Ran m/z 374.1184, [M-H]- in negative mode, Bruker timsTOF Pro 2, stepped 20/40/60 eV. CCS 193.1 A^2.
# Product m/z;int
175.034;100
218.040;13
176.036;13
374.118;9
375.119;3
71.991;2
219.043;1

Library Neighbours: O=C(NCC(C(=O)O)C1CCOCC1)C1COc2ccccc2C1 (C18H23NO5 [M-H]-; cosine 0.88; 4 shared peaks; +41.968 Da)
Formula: C18H21N3O4S
Precursor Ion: C18H20N3O4S-
Name: methyl 2-(4-{[(5-phenyl-1,3-thiazol-2-yl)carbamoyl]amino}oxan-4-yl)acetate
Smiles: COC(=O)CC1(NC(=O)Nc2ncc(-c3ccccc3)s2)CCOCC1
